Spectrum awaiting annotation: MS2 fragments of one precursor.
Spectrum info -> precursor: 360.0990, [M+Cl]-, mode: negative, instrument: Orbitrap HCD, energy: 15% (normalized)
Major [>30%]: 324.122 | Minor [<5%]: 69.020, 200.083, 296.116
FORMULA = C15H15N7O2
SMILES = Cn1ccnc1C(=O)c1ccc(NC(=O)CCn2cnnn2)cc1
